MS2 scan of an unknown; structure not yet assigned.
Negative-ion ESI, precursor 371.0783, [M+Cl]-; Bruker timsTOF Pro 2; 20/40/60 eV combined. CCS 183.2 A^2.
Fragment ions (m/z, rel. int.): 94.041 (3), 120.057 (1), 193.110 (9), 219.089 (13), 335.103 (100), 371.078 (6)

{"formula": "C14H17ClN6O2", "smiles": "O=C(Cn1cc(Cl)cn1)NC1CCOCC1Nc1ccncn1"}
